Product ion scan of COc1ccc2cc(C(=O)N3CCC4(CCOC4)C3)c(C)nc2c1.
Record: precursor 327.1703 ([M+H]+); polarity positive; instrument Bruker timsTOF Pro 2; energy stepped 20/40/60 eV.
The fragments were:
102.0472; 0.020
115.0549; 0.029
129.0578; 0.115 (C9H7N+)
131.0733; 0.032 (C9H9N+)
141.0577; 0.052 (C10H7N+)
145.0653; 0.066
157.0527; 0.131 (C10H7NO+)
159.0682; 0.045 (C10H9NO+)
172.0762; 0.646 (C11H10NO+)
200.0712; 0.435 (C12H10NO2+)
202.0868; 0.192 (C12H12NO2+)
327.1720; 1.000 (C19H23N2O3+)
